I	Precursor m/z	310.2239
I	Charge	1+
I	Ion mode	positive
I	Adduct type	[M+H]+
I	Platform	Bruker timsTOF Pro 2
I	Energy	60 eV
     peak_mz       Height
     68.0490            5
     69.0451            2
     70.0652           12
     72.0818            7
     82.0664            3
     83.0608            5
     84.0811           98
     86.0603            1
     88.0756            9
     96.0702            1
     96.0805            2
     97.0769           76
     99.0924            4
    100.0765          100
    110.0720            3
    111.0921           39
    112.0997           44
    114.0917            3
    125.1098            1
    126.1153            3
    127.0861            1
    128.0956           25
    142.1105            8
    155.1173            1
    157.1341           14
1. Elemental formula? C15H27N5O2
2. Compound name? 2-[4-(2-hydroxyethyl)piperazin-1-yl]-N-[1-(propan-2-yl)-1H-pyrazol-5-yl]propanamide
3. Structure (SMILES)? CC(C(=O)Nc1ccnn1C(C)C)N1CCN(CCO)CC1
